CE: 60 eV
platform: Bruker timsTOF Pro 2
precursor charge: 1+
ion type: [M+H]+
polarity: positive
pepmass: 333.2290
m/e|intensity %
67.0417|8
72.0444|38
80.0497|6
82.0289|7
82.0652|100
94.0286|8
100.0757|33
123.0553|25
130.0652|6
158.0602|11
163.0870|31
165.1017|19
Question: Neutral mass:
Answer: 332.2212
Question: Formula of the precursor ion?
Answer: C18H29N4O2+
Question: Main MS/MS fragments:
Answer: 165.1017 C9H13N2O+; 163.0870 C9H11N2O+; 158.0602 C10H8NO+; 123.0553 C6H7N2O+; 100.0757 C5H10NO+; 82.0652 C5H8N+; 72.0444 C3H6NO+; 67.0417 C4H5N+
Question: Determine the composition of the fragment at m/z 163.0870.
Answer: C9H11N2O+
Question: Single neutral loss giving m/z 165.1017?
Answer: C9H16N2O
Question: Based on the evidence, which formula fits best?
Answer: C18H28N4O2
Question: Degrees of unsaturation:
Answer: 7
Question: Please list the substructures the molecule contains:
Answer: amide; tertiary amine; aniline nitrogen; pyridine; pyrrolidine
Question: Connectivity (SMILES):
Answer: CN(C)C(=O)CCN1CCC(Oc2cccnc2N2CCCC2)C1
